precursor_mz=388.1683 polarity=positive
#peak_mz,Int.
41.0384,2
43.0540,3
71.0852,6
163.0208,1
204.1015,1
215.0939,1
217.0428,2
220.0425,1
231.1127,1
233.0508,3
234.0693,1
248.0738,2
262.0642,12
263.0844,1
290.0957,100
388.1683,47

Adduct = [M+H]+
Candidate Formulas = C12H29N5O5S2 (0.0 ppm), C17H23F2N3O5 (+1.2 ppm), C14H28Cl2FN5O2 (+1.6 ppm), C20H25N3O3S (-1.7 ppm); 48 CHNOPSFCl formulas within 5 ppm
Formula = C20H25N3O3S
Smiles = CCC(CC)C(=O)Nc1nc(-c2ccc3c(c2)N(CC)C(=O)CO3)c(C)s1
Instrument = Orbitrap ID-X
Collision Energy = merged NCE 20/30/60
